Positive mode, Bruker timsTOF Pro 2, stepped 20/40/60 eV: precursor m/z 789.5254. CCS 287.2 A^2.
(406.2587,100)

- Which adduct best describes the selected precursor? [2M+Na]+
- Write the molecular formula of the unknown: C22H33N5O
